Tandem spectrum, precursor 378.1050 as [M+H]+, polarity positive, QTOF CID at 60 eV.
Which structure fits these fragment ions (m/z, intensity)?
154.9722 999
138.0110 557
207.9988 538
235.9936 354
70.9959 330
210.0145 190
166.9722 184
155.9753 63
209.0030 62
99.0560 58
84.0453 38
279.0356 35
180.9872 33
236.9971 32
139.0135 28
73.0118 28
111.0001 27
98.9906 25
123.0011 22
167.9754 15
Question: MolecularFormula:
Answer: C18H20ClN3O2S
Question: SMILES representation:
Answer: Cc1nc(-c2cccc(Cl)c2)sc1C(=O)NC1CCN(C(C)C)C1=O
